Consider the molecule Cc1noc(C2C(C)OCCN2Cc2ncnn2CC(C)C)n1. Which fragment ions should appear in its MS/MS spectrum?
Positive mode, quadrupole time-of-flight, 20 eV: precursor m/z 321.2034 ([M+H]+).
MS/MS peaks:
- strong, above 30% of base peak: 112.0761 [C6H10NO+] 196.1084 [C9H14N3O2+] 237.1713 [C12H21N4O+]
- medium, 5-30%: 321.2039 [C15H25N6O2+]
CCS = 174.8
